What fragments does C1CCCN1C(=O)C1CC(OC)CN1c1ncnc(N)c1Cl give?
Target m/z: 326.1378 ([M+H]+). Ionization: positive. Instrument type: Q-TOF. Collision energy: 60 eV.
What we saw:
93.045 23
129.009 43
135.067 15
141.993 21
143.025 100
151.006 41
151.062 72
153.009 23
157.026 28
168.033 33
169.028 46
195.044 81
